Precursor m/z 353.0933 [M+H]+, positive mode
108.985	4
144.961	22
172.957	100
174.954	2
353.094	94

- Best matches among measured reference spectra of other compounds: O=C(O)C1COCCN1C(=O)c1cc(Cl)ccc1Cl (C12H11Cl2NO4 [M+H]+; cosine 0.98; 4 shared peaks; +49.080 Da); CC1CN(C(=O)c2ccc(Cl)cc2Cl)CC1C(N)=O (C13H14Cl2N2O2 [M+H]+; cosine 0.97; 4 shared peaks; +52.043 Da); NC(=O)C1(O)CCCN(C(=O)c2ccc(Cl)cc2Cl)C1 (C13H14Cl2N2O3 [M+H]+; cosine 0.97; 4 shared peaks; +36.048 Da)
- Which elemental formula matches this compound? C16H18Cl2N4O
- Annotated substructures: amide; benzene ring; aryl chloride
- Tentative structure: CC(C)Cc1nnc2n1CCN(C(=O)c1ccc(Cl)cc1Cl)C2
- Proposed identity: 7-(2,4-dichlorobenzoyl)-3-(2-methylpropyl)-5H,6H,7H,8H-[1,2,4]triazolo[4,3-a]pyrazine
- Instrument: Bruker timsTOF Pro 2
- Which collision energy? stepped 20/40/60 eV
- CCS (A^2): 181.8
